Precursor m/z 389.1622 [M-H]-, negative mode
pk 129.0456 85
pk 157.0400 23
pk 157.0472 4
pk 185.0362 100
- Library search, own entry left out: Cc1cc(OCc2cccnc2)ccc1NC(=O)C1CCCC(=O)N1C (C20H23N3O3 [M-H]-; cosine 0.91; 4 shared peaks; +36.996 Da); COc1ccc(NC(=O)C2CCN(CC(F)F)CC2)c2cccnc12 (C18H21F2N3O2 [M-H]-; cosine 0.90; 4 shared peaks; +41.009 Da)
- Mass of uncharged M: 390.1692
- Proposed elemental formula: C22H22N4O3
- Major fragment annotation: 185.0362 C10H5N2O2-; 157.0400 C9H5N2O-; 129.0456 C8H5N2-
- Compound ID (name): N-(8-methoxyquinolin-5-yl)-1-(pyridine-3-carbonyl)piperidine-2-carboxamide
- Molecular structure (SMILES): COc1ccc(NC(=O)C2CCCCN2C(=O)c2cccnc2)c2cccnc12
- Which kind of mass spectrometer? Bruker timsTOF Pro 2
- Which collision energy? 60 eV
- CCS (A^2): 197.5
